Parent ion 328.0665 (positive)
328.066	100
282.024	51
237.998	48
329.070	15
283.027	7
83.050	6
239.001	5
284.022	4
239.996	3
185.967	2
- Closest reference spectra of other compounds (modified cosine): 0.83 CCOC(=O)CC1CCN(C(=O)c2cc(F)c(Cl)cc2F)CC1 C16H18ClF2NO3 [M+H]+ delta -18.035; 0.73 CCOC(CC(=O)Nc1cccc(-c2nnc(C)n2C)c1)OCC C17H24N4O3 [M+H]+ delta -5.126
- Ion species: [M+H]+
- what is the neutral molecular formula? C13H18BrN3O2
- What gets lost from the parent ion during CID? C2H6O (ethanol) to 282.024
- Count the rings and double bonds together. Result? 6
- Assigned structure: CCOC(=O)CC1CCN(c2ncc(Br)cn2)CC1
- What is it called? ethyl 2-[1-(5-bromopyrimidin-2-yl)piperidin-4-yl]acetate
- MS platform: Bruker timsTOF Pro 2
- Which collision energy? 20 eV
- CCS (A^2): 171.5
